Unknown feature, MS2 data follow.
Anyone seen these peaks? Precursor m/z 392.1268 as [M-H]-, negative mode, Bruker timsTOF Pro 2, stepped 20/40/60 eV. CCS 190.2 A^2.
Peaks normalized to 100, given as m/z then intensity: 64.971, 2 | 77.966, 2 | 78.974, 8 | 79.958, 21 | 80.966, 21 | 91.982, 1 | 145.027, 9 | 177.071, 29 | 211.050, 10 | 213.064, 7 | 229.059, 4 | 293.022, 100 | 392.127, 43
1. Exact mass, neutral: 393.1334
2. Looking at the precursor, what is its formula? C16H21F3N3O3S-
3. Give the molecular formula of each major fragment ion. 293.022 C10H8F3N2O3S-; 211.050 C10H6F3N2-; 79.958 O3S-
4. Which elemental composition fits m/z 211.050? C10H6F3N2-
5. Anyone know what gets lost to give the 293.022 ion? C6H13N
6. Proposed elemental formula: C16H22F3N3O3S
7. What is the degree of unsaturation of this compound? 6
8. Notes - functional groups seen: amide; sulfonamide; benzene ring; piperidine; trifluoromethyl
9. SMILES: CC1CCN(S(=O)(=O)NCCNC(=O)c2ccc(C(F)(F)F)cc2)CC1
